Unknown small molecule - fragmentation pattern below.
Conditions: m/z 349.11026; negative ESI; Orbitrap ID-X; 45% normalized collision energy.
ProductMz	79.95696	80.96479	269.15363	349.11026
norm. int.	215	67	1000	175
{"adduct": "[M-H]-", "neutral_mass": "350.1188", "precursor_ion": "C18H21O5S-", "diagnostic_ions": "79.95696 = SO3 radical anion", "formula": "C18H22O5S", "rdbe": "8", "class": "Steroids and steroid derivatives / Sulfated steroids", "groups": "ketone, sulfate ester, benzene ring, steroid-type tetracycle", "smiles": "CC12CCC3c4ccc(OS(=O)(=O)O)cc4CCC3C1CCC2=O", "name": "Estrone sulfate", "reported_from": "Homo sapiens"}
